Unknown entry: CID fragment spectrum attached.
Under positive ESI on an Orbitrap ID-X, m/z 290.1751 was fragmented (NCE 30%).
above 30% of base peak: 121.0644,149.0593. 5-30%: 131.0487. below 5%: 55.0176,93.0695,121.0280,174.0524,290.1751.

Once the [M+H]+ adduct is accounted for, M = 290.1751 - 1.0073 = 289.1678 Da.
Only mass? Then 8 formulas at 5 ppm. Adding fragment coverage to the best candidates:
C17H23NO3 +0.1 ppm, 99%
C10H23N7OS -2.3 ppm, 32%
C11H24N5O2P +3.7 ppm, 32%
The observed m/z 149.0593 matches C9H9O2+, which is contained in C17H23NO3 and absent from C10H23N7OS.
best_formula=C17H23NO3 ppm_error=+0.1 rdbe=7
Main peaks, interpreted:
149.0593 C9H9O2+, loss of C8H15NO
131.0487 C9H7O+, loss of C8H17NO2
121.0644 C8H9O+, loss of C9H15NO2
121.0280 C7H5O2+, loss of C10H19NO
Taken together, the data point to CCOc1ccccc1C(=O)N1CCOC2CCCCC21 (C17H23NO3).
